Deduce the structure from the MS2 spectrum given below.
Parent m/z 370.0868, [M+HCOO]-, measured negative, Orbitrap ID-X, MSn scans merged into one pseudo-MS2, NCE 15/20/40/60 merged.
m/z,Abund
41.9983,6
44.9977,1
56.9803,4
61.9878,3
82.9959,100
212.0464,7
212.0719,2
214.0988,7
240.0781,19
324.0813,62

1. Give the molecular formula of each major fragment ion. 324.0813 C17H14N3O2S-; 240.0781 C13H10N3O2-; 82.9959 C4H3S-
2. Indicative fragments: 41.9983 = cyanate
3. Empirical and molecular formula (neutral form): C17H15N3O2S
4. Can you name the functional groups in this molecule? amide; benzene ring; thiophene
5. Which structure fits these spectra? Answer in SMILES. CCOc1ccc(-c2cccc(NC(=O)c3cccs3)c2)nn1
6. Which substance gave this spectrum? N-[3-(6-ethoxypyridazin-3-yl)phenyl]thiophene-2-carboxamide
